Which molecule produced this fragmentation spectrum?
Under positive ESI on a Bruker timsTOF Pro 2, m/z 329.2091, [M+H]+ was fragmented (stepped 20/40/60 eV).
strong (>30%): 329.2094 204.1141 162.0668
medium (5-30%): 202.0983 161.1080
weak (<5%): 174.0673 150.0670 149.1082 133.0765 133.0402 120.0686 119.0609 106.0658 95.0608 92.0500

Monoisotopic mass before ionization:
328.2012
Precursor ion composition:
C17H25N6O+
Which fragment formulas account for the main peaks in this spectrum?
204.1141 C11H14N3O+, 202.0983 C11H12N3O+, 162.0668 C8H8N3O+, 161.1080 C10H13N2+, 133.0402 C7H5N2O+
Annotate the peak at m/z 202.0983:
C11H12N3O+
Fragment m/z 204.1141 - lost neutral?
C6H11N3
What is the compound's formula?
C17H24N6O
Ring/double-bond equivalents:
9
Substructure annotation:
aniline nitrogen, urea, pyridine, pyrrolidine, pyrazole
Enter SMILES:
CN(Cc1cnn(C)c1)C(=O)NCc1ccc(N2CCCC2)nc1
Chemical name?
3-methyl-3-[(1-methyl-1H-pyrazol-4-yl)methyl]-1-{[6-(pyrrolidin-1-yl)pyridin-3-yl]methyl}urea
